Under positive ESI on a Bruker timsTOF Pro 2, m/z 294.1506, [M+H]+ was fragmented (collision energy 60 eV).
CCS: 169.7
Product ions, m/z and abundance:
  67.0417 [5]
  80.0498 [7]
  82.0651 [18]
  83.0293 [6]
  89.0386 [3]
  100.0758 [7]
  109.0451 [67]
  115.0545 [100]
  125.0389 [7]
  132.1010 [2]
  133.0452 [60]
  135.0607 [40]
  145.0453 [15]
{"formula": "C16H20FNO3", "groups": "amide; alcohol; methoxy; benzene ring; pyrrolidine; aryl fluoride", "smiles": "c1cccc(C=CCC(=O)N2CC(OC)CC2CO)c1F", "name": "4-(2-fluorophenyl)-1-[(2S,4R)-2-(hydroxymethyl)-4-methoxypyrrolidin-1-yl]but-3-en-1-one"}
